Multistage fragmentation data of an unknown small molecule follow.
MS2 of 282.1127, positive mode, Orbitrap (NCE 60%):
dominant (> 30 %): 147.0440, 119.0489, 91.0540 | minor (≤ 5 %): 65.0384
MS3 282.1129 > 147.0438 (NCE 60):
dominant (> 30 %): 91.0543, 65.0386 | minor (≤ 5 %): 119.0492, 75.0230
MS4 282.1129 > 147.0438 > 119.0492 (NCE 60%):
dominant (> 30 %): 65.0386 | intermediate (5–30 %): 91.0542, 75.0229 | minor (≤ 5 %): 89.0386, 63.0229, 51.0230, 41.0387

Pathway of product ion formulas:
C17H16NO3+ -(C8H9NO)-> C9H7O2+ -(CO)-> C8H7O+
ADDUCT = [M+H-H2O]+
FORMULA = C17H17NO4
CLASS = Phenylpropanoids and polyketides > Cinnamic acids and derivatives > Hydroxycinnamic acids and derivatives
NAME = N-trans-p-Coumaroyloctopamine
SMILES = O=C(C=Cc1ccc(O)cc1)NCC(O)c1ccc(O)cc1
MAIN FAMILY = Solanaceae
